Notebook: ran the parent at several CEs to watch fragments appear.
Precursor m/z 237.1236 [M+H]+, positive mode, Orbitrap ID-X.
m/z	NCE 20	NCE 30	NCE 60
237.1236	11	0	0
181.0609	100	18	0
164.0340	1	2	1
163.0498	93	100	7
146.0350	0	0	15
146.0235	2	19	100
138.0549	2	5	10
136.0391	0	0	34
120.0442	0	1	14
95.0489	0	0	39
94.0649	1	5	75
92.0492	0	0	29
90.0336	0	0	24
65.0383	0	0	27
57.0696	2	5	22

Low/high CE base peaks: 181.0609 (C8H9N2O3+) / 146.0235 (C8H4NO2+).
1. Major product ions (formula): 181.0609 C8H9N2O3+, 163.0498 C8H7N2O2+, 146.0235 C8H4NO2+, 138.0549 C7H8NO2+, 136.0391 C7H6NO2+, 120.0442 C7H6NO+, 95.0489 C6H7O+, 94.0649 C6H8N+
2. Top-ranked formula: C12H16N2O3
3. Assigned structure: CC(C)(C)NC(=O)Nc1cccc(C(=O)O)c1
4. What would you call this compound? 3-[(tert-butylcarbamoyl)amino]benzoic acid
